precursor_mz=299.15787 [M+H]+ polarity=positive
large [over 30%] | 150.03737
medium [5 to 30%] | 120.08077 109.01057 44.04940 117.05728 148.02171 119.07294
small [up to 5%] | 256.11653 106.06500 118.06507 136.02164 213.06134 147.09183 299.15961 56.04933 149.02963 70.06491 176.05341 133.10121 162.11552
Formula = C18H22N2S
Precursor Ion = C18H23N2S+
Class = Diazinanes / Piperazines
Groups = secondary amine; aniline nitrogen; benzene ring; piperazine
Smiles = Cc1ccc(Sc2ccccc2N2CCNCC2)c(C)c1
Name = Vortioxetine
Instrument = Orbitrap ID-X
Collision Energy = 45% (normalized)
